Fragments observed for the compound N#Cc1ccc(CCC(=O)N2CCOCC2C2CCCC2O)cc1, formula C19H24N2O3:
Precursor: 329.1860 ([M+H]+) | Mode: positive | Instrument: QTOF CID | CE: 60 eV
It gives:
    77.040,16 "C6H5+"
    86.061,50 "C4H8NO+"
    89.040,6 "C7H5+"
    103.055,75 "C8H7+"
    104.050,7 "C7H6N+"
    116.050,40 "C8H6N+"
    130.066,100 "C9H8N+"
    154.124,10 "C9H16NO+"
